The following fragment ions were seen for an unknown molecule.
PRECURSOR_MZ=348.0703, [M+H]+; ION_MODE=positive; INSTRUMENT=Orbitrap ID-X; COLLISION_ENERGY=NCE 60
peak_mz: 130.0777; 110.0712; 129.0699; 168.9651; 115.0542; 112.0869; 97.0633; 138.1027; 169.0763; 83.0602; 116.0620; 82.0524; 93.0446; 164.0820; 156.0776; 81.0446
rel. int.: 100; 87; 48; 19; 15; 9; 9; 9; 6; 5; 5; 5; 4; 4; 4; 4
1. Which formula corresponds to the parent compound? C16H18BrN3O
2. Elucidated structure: CN(C(=O)C1(Cc2ccccc2Br)CC1)c1ccn(C)n1
